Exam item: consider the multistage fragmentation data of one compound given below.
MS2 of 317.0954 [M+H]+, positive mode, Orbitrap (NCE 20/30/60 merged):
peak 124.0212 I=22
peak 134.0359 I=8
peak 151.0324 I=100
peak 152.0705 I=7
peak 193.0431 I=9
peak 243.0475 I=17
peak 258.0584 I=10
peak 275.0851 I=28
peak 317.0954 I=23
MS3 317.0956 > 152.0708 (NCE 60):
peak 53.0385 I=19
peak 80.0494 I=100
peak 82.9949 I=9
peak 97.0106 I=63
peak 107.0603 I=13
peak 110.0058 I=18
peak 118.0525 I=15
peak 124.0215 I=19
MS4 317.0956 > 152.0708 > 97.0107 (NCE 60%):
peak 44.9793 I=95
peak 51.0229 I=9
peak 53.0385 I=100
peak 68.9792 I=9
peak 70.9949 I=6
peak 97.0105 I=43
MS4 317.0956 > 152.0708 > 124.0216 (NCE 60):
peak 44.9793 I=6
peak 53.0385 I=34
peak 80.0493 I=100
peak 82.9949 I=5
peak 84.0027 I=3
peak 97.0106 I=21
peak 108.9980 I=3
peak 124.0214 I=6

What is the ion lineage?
C16H17N2O3S+ -(C8H7NOS)-> C8H10NO2+
Question: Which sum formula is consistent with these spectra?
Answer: C16H16N2O3S
Question: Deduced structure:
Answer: COc1ccc(C2CC(c3ccsc3)=NN2C(C)=O)cc1O
